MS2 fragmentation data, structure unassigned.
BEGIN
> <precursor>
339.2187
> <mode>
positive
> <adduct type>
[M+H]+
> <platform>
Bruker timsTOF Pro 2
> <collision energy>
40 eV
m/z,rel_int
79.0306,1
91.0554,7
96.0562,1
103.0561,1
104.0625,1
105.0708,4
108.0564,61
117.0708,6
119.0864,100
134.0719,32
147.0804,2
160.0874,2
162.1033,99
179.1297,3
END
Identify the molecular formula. C20H26N4O
What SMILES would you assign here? Cc1ccccc1C(C)CC(=O)NC1CCN(c2ncccn2)CC1
Substance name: 3-(2-methylphenyl)-N-[1-(pyrimidin-2-yl)piperidin-4-yl]butanamide
